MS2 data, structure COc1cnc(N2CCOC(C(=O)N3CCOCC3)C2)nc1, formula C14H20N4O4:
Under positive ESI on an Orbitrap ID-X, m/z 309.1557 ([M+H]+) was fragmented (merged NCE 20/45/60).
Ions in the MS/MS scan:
(88.076,3)[C4H10NO+] (135.043,3)[C6H5N3O+] (138.066,50)[C6H8N3O+] (150.066,4)[C7H8N3O+] (152.082,4)[C7H10N3O+] (166.097,40)[C8H12N3O+] (176.082,7)[C9H10N3O+] (194.092,97)[C9H12N3O2+] (222.087,5)[C10H12N3O3+] (309.156,100)[C14H21N4O4+]
